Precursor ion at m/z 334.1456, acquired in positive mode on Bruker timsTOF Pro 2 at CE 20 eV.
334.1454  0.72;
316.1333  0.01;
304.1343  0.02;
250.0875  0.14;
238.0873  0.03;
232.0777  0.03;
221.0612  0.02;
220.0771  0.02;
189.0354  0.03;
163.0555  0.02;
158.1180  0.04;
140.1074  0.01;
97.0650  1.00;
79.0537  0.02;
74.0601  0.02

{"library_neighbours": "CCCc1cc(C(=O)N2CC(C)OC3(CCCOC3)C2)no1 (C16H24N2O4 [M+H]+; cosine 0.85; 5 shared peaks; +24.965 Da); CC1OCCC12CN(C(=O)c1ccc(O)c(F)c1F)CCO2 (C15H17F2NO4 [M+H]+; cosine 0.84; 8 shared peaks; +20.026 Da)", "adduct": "[M+H]+", "formula": "C18H20FNO4", "precursor_ion": "C18H21FNO4+", "smiles": "O=C(Cc1coc2cc(F)ccc12)N1CCOC2(CCCOC2)C1"}
